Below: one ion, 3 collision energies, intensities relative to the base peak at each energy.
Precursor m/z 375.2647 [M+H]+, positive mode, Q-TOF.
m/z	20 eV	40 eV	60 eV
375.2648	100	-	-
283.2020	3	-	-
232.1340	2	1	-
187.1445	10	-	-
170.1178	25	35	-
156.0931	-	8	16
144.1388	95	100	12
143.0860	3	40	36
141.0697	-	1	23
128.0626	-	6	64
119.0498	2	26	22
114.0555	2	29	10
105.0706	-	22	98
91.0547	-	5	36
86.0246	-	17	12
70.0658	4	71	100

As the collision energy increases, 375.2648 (C22H35N2O3+) gives way to 70.0658 (C4H8N+) as the dominant ion.
- Main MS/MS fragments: 187.1445 C9H19N2O2+; 170.1178 C9H16NO2+; 156.0931 C12H12+; 144.1388 C8H18NO+; 143.0860 C11H11+; 141.0697 C11H9+; 128.0626 C10H8+; 114.0555 C5H8NO2+
- Which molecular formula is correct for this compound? C22H34N2O3
- Structure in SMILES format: O=C(NCC1(c2ccccc2C)CCOCC1)N1CCC(OCC(C)C)C1
